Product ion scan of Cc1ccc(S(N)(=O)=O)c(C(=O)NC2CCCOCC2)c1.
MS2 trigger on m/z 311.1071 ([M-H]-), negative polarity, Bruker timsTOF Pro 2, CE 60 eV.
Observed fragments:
m/z          Height       label
61.972       12           NOS-
63.963       26           O2S-
77.965       2            NO2S-
78.973       5            HNO2S-
79.982       100          H2NO2S-
